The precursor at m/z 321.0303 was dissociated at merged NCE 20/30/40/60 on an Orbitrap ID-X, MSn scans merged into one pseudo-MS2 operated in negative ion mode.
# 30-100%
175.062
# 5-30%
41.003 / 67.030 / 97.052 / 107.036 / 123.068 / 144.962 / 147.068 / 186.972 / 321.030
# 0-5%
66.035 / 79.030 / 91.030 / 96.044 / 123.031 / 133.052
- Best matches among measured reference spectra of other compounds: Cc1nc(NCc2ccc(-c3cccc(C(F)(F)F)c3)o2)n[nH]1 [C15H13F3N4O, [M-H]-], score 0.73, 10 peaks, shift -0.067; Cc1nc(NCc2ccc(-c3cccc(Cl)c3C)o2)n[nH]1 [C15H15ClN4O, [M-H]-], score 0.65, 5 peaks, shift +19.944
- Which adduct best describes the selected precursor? [M-H]-
- Which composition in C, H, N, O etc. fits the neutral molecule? C14H12Cl2N4O
- Annotate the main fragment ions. 175.062 C8H7N4O-; 147.068 C7H7N4-; 97.052 C3H5N4-
- Please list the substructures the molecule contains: benzene ring, furan, aryl chloride
- Structure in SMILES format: Cc1nc(NCc2ccc(-c3cc(Cl)cc(Cl)c3)o2)n[nH]1
